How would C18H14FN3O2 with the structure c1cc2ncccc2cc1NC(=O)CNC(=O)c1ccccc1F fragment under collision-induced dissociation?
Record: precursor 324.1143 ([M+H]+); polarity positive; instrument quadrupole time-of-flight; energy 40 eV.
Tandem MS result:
HIGH (30-100%):
123.025 145.077 157.077
MID (5-30%):
171.056 267.093
LOW (0-5%):
129.058 278.110
